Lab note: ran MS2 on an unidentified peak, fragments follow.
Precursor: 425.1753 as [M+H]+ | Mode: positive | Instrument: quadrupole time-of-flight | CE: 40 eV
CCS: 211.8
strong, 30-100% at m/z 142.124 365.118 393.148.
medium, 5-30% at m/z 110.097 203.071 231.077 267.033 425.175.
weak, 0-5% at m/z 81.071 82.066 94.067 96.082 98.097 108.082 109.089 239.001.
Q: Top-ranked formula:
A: C20H28N2O6S
Q: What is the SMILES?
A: C(C)OC(=O)c1oc2ccc(S(=O)(=O)NCC3(COC)CCNCC3)cc2c1C
